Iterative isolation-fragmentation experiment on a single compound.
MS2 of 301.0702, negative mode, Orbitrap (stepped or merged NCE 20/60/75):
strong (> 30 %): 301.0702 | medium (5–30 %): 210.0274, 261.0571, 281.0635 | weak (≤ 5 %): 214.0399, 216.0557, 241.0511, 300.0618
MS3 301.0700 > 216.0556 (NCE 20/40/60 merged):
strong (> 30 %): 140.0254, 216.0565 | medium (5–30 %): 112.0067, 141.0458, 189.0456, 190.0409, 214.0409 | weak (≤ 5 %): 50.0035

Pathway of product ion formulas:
C15H8F3N4- -(CH2F3N)-> C14H6N3-
What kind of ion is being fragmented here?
[M-H]-
So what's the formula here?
C15H9F3N4
In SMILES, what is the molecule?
FC(F)(F)c1nc2ccc(-c3nc4ccccc4[nH]3)cc2[nH]1
